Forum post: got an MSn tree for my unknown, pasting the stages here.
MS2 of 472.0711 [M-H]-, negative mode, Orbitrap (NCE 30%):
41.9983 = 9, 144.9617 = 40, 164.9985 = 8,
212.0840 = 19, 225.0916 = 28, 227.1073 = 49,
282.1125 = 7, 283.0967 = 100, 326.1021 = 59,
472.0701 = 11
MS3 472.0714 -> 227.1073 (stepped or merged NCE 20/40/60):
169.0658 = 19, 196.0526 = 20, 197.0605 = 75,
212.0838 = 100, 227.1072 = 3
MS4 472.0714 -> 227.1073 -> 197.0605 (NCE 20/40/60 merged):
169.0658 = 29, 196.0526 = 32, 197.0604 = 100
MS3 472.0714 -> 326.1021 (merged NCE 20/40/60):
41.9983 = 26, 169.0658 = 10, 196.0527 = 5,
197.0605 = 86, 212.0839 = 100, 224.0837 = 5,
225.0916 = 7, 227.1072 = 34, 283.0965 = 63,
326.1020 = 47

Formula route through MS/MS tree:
C24H20Cl2NO5- -(C9H5Cl2NO3)-> C15H15O2- -(C2H6)-> C13H9O2-
C24H20Cl2NO5- -(C6H4Cl2)-> C18H16NO5-
Q: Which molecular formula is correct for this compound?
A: C24H21Cl2NO5
Q: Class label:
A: Organic acids and derivatives > Carboxylic acids and derivatives > Amino acids, peptides, and analogues
Q: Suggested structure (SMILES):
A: COc1cccc(OC)c1-c1ccc(CC(NC(=O)c2c(Cl)cccc2Cl)C(=O)O)cc1
